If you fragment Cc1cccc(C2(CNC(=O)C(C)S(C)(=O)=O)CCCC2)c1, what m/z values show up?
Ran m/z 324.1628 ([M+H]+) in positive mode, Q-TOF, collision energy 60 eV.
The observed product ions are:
77.040:157[C6H5+]  79.055:182[C6H7+]  81.070:40[C6H9+]  91.055:30[C7H7+]  103.055:145[C8H7+]  105.071:999[C8H9+]  131.086:31[C10H11+]
Collision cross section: 174.3
